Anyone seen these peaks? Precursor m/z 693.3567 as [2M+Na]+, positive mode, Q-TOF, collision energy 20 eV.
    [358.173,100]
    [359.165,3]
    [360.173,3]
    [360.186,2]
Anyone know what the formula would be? C17H25N3O4.
